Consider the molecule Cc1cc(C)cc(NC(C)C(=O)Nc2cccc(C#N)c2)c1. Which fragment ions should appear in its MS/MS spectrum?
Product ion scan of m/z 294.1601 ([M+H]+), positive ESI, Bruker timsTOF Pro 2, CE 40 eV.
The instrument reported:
91.0546/0.032 [C7H7+] 105.0699/0.046 [C8H9+] 106.0654/0.025 [C7H8N+] 106.0777/0.020 [C8H10+] 118.0653/0.049 [C8H8N+] 120.0809/0.024 [C8H10N+] 121.0886/0.103 [C8H11N+] 132.0810/0.045 [C9H10N+] 133.0892/0.142 [C9H11N+] 148.1126/1.000 [C10H14N+]
CCS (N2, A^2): 181.5
